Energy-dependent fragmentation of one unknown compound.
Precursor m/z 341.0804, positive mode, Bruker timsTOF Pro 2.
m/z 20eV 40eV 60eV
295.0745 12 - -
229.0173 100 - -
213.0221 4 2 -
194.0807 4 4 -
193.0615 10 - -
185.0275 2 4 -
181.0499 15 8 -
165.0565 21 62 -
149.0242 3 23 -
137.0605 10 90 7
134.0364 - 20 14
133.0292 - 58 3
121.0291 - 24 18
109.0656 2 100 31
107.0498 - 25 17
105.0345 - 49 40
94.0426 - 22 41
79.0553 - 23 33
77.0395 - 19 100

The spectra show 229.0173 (C9H9O5S+) as the strongest signal at low energy, with 77.0395 (C6H5+) taking its place at high energy.
Ionization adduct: [M+H]+. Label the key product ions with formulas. 295.0745 C13H15N2O4S+; 229.0173 C9H9O5S+; 149.0242 C8H5O3+; 137.0605 C8H9O2+; 133.0292 C8H5O2+; 121.0291 C7H5O2+; 109.0656 C7H9O+; 107.0498 C7H7O+. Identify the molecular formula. C14H16N2O6S. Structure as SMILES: c1cc(S(=O)(=O)Nc2cnoc2CC)cc(CC(=O)O)c1OC. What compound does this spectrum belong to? 2-{5-[(5-ethyl-1,2-oxazol-4-yl)sulfamoyl]-2-methoxyphenyl}acetic acid.
